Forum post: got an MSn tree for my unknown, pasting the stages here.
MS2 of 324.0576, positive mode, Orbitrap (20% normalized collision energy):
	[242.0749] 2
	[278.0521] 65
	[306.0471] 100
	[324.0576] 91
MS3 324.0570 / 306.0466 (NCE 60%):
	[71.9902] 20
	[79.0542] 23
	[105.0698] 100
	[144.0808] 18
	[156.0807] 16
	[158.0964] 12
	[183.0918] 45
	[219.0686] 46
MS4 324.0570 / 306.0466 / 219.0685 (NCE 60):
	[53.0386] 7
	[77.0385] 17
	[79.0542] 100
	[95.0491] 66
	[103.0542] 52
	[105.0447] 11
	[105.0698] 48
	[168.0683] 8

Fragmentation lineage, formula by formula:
C14H15ClN3O2S+, minus H2O gives C14H13ClN3OS+
Adduct: [M+H]+
Formula: C14H14ClN3O2S
Smiles: Cc1cccc(Nc2cc(Cl)nc(SCC(=O)O)n2)c1C
Name: Pirinixic acid
